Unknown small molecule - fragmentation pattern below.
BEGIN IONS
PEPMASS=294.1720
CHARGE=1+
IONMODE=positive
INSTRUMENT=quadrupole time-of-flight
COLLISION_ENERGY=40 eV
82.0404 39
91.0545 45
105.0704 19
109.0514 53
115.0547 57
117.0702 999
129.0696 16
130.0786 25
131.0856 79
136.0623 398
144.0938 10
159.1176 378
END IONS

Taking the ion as [M+H]+, the neutral mass is 294.1720 - 1.0073 = 293.1647 Da.
Searched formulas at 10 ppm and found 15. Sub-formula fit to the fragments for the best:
C14H20FN5O -1.6 ppm, 99%
C17H19N5 +2.3 ppm, 99%
C16H24ClN3 -3.9 ppm, 78%
C16H23NO4 +6.9 ppm, 76%
C14H23N5S -9.2 ppm, 99%
Fragment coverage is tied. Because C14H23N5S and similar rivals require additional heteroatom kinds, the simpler C17H19N5 is chosen (+2.3 ppm; RDBE 11).
Observed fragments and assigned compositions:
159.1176 C12H15+, loss of C5H5N5
136.0623 C5H6N5+, loss of C12H14
131.0856 C10H11+, loss of C7H9N5
117.0702 C9H9+, loss of C8H11N5
115.0547 C9H7+, loss of C8H13N5
91.0545 C7H7+, loss of C10H13N5; benzyl/tropylium
The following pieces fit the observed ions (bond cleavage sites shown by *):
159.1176 *C1c2ccccc2CCC1(C)C
136.0623 *Nc1nccn2cnnc12
91.0545 *Cc1ccccc1*
Output: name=N-(2,2-dimethyl-1,2,3,4-tetrahydronaphthalen-1-yl)-[1,2,4]triazolo[4,3-a]pyrazin-8-amine; formula=C17H19N5; smiles=CC1(C)CCc2ccccc2C1Nc1nccn2cnnc12
